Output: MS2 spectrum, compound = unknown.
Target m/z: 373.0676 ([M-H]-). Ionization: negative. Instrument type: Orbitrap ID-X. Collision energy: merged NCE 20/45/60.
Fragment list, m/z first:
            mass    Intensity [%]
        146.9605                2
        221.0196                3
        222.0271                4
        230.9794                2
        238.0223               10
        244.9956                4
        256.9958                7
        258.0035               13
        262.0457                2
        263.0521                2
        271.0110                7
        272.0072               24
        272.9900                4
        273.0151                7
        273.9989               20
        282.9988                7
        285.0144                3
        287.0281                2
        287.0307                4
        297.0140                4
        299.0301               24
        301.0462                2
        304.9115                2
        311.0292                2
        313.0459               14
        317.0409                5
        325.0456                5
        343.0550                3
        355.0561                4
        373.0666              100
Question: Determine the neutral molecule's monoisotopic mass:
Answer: 374.0757
Question: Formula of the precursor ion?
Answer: C15H13ClF3N4O2-
Question: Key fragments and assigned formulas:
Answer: 355.0561 C15H11ClF3N4O-; 325.0456 C14H9ClF3N4-; 317.0409 C15H8ClF2N4-; 313.0459 C13H9ClF3N4-; 299.0301 C12H7ClF3N4-; 282.9988 C11H3ClF3N4-; 273.0151 C10H5ClF3N4-; 258.0035 C10H4ClF3N3-
Question: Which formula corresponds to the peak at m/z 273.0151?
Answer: C10H5ClF3N4-
Question: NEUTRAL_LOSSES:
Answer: H2O (water) to 355.0561
Question: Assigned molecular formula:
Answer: C15H14ClF3N4O2
Question: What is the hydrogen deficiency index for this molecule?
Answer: 9
Question: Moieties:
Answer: alcohol, nitrile, pyridine, morpholine, trifluoromethyl, aryl chloride
Question: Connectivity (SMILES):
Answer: C1(CO)CN(c2c(C#N)c(C(F)(F)F)nc3c(Cl)c(C)[nH]c23)CCO1
